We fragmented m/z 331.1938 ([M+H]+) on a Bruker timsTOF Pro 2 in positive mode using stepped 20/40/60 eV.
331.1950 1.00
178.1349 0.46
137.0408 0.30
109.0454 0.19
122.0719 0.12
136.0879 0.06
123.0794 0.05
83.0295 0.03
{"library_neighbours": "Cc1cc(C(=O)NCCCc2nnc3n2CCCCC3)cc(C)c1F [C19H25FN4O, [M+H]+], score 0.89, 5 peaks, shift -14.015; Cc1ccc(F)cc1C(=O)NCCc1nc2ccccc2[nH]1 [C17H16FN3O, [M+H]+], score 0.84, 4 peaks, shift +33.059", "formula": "C18H23FN4O", "fragments": "137.0408 C8H6FO+, 109.0454 C7H6F+", "smiles": "Cc1ccc(C(=O)NCCCc2nnc3n2CCCCC3)cc1F"}
